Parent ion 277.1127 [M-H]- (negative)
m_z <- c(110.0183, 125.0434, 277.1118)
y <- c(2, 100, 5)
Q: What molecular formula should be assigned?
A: C13H18N4OS
Q: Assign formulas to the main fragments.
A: 125.0434 C7H9S-
Q: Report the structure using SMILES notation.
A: CCc1sc(C(=O)NCc2nnc(C)n2C)cc1C
Q: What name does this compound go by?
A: N-[(4,5-dimethyl-4H-1,2,4-triazol-3-yl)methyl]-5-ethyl-4-methylthiophene-2-carboxamide
Q: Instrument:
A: Bruker timsTOF Pro 2
Q: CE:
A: stepped 20/40/60 eV
Q: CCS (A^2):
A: 173.7
